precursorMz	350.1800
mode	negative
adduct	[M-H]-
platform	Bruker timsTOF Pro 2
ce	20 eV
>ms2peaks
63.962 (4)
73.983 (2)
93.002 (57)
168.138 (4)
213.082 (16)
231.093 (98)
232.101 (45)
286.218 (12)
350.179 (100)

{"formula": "C19H29NO3S", "smiles": "Cc1ccc(C)c(CS(=O)(=O)C(C)C(=O)NC2CCC(C)CC2)c1"}
